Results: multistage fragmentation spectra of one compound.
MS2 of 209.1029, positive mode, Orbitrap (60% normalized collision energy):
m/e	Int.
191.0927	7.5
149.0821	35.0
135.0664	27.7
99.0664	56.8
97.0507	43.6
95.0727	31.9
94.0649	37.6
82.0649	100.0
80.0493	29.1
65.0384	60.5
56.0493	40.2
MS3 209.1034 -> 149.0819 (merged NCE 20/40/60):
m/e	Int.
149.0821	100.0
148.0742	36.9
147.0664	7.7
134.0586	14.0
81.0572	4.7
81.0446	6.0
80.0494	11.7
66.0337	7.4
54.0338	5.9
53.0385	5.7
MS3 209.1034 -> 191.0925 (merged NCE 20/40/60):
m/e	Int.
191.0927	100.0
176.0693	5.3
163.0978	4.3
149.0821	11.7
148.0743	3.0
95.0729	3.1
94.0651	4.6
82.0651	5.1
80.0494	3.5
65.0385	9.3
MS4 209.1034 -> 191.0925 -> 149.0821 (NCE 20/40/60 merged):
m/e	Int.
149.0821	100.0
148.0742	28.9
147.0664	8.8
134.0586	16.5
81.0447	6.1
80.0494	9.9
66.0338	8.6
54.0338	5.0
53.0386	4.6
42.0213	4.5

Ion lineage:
C9H13N4O2+ -(C2H4O2)-> C7H9N4+
C9H13N4O2+ -(H2O)-> C9H11N4O+ -(C2H2O)-> C7H9N4+
Ion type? [M+H]+
Predicted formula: C9H12N4O2
What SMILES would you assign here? CC1=C(C(=O)O)C(C)n2ncnc2N1C
